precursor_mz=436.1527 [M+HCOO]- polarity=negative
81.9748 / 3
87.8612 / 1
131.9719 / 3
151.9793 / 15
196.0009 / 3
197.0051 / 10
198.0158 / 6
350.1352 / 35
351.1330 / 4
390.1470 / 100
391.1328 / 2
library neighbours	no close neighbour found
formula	C17H24F3N3O2S
fragments	390.1470 C17H23F3N3O2S-, 151.9793 C4HF3NS-
smiles	O=C(NC1CCOC2(CCCCC2)C1)N(C)Cc1nc(C(F)(F)F)cs1
instrument	Bruker timsTOF Pro 2
collision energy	20/40/60 eV combined
ccs	216.6
